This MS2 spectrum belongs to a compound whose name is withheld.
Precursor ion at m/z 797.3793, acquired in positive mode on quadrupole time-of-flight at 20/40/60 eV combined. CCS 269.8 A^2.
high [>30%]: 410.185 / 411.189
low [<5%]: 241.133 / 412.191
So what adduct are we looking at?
[2M+Na]+
Annotate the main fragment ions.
410.185 C24H25N3NaO2+
What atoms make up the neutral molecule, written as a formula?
C24H25N3O2
Count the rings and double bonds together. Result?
14
Which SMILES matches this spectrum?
O=C(NCC1CCCN(C(=O)Cc2cccc3cccnc23)C1)c1ccccc1
